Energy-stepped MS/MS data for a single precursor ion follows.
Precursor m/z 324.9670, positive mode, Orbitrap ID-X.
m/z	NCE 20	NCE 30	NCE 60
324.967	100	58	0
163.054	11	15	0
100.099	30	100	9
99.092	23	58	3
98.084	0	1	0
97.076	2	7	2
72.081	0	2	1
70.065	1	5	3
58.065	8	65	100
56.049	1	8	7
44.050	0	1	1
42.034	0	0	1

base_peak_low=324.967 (C9H14BrN2O2S2+); base_peak_high=58.065 (C3H8N+)
How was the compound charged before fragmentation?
[M+H]+
What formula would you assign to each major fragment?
163.054 C5H11N2O2S+, 100.099 C5H12N2+, 99.092 C5H11N2+, 58.065 C3H8N+
Elemental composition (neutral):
C9H13BrN2O2S2
Structure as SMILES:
c1cc(Br)sc1S(=O)(=O)N1CCN(C)CC1
